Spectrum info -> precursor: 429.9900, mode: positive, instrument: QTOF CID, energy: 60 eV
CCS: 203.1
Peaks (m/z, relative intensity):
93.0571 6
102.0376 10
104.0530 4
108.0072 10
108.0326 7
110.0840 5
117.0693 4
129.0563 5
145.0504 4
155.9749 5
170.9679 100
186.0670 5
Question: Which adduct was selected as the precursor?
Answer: [M+H]+
Question: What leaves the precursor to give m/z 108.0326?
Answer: C10H13BrNO2S2
Question: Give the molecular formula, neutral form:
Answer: C15H16BrN3O3S2
Question: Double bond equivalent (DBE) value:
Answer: 9
Question: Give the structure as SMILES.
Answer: O=C(Nc1ccc(Br)cc1)c1cc(S(=O)(=O)N2CCSCC2)c[nH]1
